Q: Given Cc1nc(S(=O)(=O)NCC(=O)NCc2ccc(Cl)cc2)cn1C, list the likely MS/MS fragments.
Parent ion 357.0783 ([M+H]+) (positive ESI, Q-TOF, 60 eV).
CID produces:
MZ,rel_int %,assignment
159.023,16,C5H7N2O2S+
125.016,100,C7H6Cl+
115.033,2,C4H7N2S+
101.017,8,C3H5N2S+
99.000,8,
97.076,7,C5H9N2+
95.061,13,C5H7N2+
89.039,20,C7H5+
74.005,2,
Ion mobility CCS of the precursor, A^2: 179.6
